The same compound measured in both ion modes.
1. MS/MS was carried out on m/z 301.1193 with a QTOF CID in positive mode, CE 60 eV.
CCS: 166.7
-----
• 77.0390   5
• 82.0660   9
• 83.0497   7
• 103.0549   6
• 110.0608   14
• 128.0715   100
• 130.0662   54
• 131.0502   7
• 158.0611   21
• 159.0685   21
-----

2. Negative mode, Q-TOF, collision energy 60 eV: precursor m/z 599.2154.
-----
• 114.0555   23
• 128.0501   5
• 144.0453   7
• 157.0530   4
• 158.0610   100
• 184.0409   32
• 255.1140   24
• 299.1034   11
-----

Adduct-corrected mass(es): 300.1120 from 301.1193 as [M+H]+, 300.1113 from 599.2154 as [2M-H]-.
FORMULA: C16H16N2O4
FRAGMENTS: from the [M+H]+ precursor, 159.0685 C10H9NO+; 158.0611 C10H8NO+; 130.0662 C9H8N+; 128.0715 C6H10NO2+; 110.0608 C6H8NO+
SMILES: O=C(O)C1CCN(C(=O)Cn2ccc(=O)c3ccccc32)C1
